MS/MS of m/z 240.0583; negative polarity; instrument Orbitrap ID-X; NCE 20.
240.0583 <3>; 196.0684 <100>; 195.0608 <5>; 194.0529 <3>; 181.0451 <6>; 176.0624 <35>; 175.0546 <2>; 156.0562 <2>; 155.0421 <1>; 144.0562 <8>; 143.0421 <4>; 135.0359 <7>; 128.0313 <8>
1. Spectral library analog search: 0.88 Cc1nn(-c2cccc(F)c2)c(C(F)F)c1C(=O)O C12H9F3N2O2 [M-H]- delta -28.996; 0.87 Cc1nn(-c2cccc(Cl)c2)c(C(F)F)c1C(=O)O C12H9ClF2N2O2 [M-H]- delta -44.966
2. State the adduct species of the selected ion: [M-H]-
3. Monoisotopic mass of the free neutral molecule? 241.0663
4. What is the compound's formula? C10H9F2N3O2
5. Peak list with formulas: 196.0684 C9H8F2N3-, 176.0624 C9H7FN3-, 144.0562 C8H6N3-
6. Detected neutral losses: CO2 (carbon dioxide) to 196.0684
7. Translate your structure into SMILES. Cc1nn(CC(=O)O)c2nc(C(F)F)ccc12
